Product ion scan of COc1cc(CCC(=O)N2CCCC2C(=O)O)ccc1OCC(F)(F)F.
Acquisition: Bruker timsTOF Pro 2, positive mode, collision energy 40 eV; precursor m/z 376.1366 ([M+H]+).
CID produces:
• 70.065 [47] C4H8N+
• 116.071 [45] C5H10NO2+
• 219.064 [100] C10H10F3O2+
• 233.080 [5] C13H13O4+
CCS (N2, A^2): 177.5
